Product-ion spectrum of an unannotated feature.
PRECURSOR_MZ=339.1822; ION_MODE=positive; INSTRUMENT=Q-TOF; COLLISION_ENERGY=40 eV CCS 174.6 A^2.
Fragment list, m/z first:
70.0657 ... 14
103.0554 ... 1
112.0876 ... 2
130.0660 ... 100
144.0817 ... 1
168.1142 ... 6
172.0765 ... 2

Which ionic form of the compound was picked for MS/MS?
[M+H]+
What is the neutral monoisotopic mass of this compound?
338.1743
Molecular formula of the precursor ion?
C19H23N4O2+
Assign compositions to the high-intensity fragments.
168.1142 C8H14N3O+, 130.0660 C9H8N+, 70.0657 C4H8N+
Fragment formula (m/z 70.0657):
C4H8N+
Determine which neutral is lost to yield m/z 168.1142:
C11H9NO
Diagnostic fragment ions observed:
130.0660 = indolylmethyl (quinolinium); 70.0657 = pyrrolinium (proline/pyrrolidine immonium)
Which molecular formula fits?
C19H22N4O2
double_bond_equivalents:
11
Present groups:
amide; benzene ring; indole; pyrrolidine
Predicted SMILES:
CCc1nc(C2CCCN2C(=O)CCc2c[nH]c3ccccc23)no1
